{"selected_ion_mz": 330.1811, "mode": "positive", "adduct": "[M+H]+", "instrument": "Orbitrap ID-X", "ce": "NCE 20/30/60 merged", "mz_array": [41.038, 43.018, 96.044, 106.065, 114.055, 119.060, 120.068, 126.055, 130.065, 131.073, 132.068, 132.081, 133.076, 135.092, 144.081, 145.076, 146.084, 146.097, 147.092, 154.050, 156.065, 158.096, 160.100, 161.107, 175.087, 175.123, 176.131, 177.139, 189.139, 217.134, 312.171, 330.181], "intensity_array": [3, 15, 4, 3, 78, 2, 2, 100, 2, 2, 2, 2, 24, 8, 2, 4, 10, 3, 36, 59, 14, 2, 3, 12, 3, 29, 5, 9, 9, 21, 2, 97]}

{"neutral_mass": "329.1739", "formula": "C18H23N3O3", "smiles": "Cc1cc(COCC(=O)N2c3ccccc3N(C)CCC2C)no1"}
